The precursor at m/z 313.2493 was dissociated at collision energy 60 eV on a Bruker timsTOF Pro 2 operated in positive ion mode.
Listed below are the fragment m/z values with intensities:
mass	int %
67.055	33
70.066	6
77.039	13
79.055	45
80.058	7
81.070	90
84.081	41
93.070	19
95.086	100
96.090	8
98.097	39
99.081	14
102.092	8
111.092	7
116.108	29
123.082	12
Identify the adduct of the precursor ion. [M+H]+
Write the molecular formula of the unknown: C17H32N2O3
What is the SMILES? COCCN1C(C)CN(C(=O)CC2(O)CCCCC2)CC1C
